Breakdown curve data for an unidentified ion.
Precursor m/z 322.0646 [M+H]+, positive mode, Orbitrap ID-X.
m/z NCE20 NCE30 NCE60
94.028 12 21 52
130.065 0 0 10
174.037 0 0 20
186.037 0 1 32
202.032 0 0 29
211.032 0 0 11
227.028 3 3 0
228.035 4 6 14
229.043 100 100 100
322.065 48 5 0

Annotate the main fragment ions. 229.043 C12H9N2OS+; 228.035 C12H8N2OS+; 211.032 C12H7N2S+; 94.028 C5H4NO+. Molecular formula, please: C17H11N3O2S. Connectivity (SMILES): O=c1c2cc(-c3ccccc3)sc2ncn1N=Cc1ccco1.
